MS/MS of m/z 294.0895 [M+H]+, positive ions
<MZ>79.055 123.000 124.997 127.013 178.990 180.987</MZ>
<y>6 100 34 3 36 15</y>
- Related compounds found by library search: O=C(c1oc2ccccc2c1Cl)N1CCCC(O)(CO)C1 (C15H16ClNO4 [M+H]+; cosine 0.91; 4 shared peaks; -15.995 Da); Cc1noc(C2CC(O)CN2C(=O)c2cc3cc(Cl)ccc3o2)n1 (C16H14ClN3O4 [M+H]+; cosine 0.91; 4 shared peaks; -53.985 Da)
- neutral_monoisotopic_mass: 293.0819
- Molecular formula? C15H16ClNO3
- Structure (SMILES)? CC(CO)(NC(=O)c1oc2ccccc2c1Cl)C1CC1
- Can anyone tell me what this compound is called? 3-chloro-N-(2-cyclopropyl-1-hydroxypropan-2-yl)-1-benzofuran-2-carboxamide
- Which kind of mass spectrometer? Bruker timsTOF Pro 2
- Which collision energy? 60 eV
- CCS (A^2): 165.3
